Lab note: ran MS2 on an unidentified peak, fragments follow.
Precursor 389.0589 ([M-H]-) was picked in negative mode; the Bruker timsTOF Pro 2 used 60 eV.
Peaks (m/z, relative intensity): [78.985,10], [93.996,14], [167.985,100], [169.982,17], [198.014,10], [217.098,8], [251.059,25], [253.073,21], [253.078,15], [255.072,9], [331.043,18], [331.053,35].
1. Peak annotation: 331.053 C13H16ClN2O4S-; 251.059 C12H12ClN2O2-; 167.985 C7H3ClNO2-
2. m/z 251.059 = C12H12ClN2O2-
3. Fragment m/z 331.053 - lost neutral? C2H2O2
4. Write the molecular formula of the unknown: C15H19ClN2O6S
5. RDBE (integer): 7
6. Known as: 2-[2-chloro-4-(1-methanesulfonylpiperidine-4-amido)phenoxy]acetic acid
7. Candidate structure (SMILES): CS(=O)(=O)N1CCC(C(=O)Nc2ccc(OCC(=O)O)c(Cl)c2)CC1
